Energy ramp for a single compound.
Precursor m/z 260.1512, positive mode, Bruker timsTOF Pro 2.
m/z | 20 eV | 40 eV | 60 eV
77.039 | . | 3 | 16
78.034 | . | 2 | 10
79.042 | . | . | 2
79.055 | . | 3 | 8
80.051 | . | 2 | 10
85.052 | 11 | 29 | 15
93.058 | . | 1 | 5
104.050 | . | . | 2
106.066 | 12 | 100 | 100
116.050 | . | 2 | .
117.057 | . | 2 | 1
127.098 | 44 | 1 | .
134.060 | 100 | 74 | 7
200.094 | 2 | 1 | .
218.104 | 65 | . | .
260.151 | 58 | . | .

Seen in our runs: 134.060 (C8H8NO+) tops the low-energy scan, 106.066 (C7H8N+) tops the high-energy scan.
1. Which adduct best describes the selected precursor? [M+H]+
2. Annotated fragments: 218.104 C10H12N5O+; 134.060 C8H8NO+; 127.098 C5H11N4+; 106.066 C7H8N+; 85.052 C2H5N4+; 80.051 C5H6N+; 77.039 C6H5+
3. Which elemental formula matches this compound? C13H17N5O
4. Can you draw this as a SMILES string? CC(C)n1ncnc1NC(=O)CCc1ccncc1
